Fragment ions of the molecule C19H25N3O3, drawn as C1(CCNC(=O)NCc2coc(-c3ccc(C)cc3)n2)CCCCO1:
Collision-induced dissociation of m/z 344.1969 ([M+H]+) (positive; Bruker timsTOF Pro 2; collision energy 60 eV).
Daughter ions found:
91.055:196 95.086:22 115.055:395 117.070:999 119.050:48 144.081:135
CCS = 188.5
